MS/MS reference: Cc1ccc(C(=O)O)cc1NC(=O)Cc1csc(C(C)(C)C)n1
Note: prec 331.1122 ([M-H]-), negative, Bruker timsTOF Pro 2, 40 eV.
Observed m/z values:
253.1345 0.06 | 180.0493 0.04 (C9H10NOS-) | 154.0681 0.06 (C8H12NS-) | 150.0552 0.16 (C8H8NO2-) | 132.0447 0.11 (C8H6NO-) | 106.0652 0.07 (C7H8N-) | 98.0063 0.15 (C4H4NS-) | 70.9965 1.00
CCS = 179.9
